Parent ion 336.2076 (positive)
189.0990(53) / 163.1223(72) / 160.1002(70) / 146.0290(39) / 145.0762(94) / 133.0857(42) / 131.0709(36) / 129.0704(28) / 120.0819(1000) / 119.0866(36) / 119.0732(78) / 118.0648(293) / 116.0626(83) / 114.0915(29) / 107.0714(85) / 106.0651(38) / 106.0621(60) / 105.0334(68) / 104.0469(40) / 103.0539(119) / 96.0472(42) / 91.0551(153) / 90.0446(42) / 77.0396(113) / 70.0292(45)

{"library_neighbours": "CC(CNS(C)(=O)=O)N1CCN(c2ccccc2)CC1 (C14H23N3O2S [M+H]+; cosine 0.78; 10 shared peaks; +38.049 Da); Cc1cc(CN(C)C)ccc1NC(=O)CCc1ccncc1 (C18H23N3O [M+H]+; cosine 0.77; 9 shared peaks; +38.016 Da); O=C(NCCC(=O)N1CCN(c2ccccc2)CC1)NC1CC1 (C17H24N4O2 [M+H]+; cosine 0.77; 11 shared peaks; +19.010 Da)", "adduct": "[M+H]+", "formula": "C21H25N3O", "fragments": "120.0819 C8H10N+; 118.0648 C8H8N+; 103.0539 C8H7+; 91.0551 C7H7+; 77.0396 C6H5+", "smiles": "O=C(NCC1(c2ccccc2)CC1)N1CCN(c2ccccc2)CC1", "name": "4-phenyl-N-[(1-phenylcyclopropyl)methyl]piperazine-1-carboxamide", "instrument": "Bruker timsTOF Pro 2", "collision_energy": "60 eV", "ccs": "188.1"}
